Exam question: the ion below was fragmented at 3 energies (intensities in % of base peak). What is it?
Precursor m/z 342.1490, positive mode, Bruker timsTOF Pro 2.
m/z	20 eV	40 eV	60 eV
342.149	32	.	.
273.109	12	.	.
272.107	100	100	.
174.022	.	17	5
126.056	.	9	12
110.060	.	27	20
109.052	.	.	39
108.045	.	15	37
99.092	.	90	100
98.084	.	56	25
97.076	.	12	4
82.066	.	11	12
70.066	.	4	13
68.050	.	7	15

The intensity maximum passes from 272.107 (C11H18N3O3S+) at low energy to 99.092 (C5H11N2+) at high energy.
adduct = [M+H]+
fragments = 272.107 C11H18N3O3S+, 174.022 C6H8NO3S+, 110.060 C6H8NO+, 109.052 C6H7NO+, 108.045 C6H6NO+, 99.092 C5H11N2+, 98.084 C5H10N2+, 97.076 C5H9N2+
formula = C15H23N3O4S
smiles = COc1cncc(S(=O)(=O)N2CCCN(C(=O)C(C)C)CC2)c1
name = 1-{4-[(5-methoxypyridin-3-yl)sulfonyl]-1,4-diazepan-1-yl}-2-methylpropan-1-one
